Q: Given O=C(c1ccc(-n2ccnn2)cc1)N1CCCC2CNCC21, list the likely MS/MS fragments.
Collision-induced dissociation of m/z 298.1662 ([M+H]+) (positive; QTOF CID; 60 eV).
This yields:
peaks = [(144.0449, 345, "C9H6NO+"), (116.0501, 731, "C8H6N+"), (104.0264, 491), (90.0345, 55, "C6H4N+"), (89.0391, 999, "C7H5+"), (76.0312, 123, "C6H4+"), (75.0235, 278, "C6H3+"), (74.0155, 75, "C6H2+"), (73.0083, 22, "C6H+")]
Ion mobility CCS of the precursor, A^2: 176.7
